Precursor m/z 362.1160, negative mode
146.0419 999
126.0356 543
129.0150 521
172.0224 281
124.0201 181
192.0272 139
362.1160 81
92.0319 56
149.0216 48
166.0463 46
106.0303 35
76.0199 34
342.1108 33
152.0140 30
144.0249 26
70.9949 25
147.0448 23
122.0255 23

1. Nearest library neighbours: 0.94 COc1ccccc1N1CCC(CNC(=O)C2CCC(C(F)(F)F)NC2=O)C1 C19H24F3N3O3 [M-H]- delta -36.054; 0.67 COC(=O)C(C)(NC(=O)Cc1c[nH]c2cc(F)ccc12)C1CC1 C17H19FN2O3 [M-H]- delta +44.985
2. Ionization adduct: [M-H]-
3. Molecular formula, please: C15H20F3N3O2S
4. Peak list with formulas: 342.1108 C15H18F2N3O2S-; 149.0216 C6H4F3O-; 146.0419 C6H6F2NO-; 126.0356 C6H5FNO-; 124.0201 C6H3FNO-; 106.0303 C6H4NO-; 92.0319 C3H4F2N-
5. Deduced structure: CN(C)C(CNC(=O)C1CCC(C(F)(F)F)NC1=O)c1ccsc1
6. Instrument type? Bruker timsTOF Pro 2
7. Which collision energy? 40 eV
8. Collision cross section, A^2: 183.8
